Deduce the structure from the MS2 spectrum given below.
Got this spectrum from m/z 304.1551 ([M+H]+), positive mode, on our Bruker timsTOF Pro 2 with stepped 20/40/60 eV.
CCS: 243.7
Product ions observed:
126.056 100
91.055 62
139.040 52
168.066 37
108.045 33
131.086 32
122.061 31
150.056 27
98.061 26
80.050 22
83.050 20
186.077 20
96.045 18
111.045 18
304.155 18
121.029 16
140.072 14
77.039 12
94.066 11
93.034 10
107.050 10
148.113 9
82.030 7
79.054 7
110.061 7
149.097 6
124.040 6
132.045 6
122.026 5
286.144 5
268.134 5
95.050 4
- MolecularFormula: C17H21NO4
- Structure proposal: CC1CN(C(=O)C2=CC(O)C(O)C(O)C2)C1c1ccccc1
- Identified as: (1R,2S,3R)-5-(3-methyl-2-phenylazetidine-1-carbonyl)cyclohex-4-ene-1,2,3-triol
